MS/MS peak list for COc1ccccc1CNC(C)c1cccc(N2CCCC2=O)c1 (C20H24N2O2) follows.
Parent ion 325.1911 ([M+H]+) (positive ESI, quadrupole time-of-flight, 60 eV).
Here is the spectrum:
strong (>30%): 91.0545 [C7H7+]
medium (5-30%): 118.0654 [C8H8N+] 120.0809 [C8H10N+] 130.0654 [C9H8N+] 132.0812 [C9H10N+] 144.0811 [C10H10N+] 170.0969 [C12H12N+] 188.1073 [C12H14NO+]
Ion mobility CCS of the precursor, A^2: 180.4
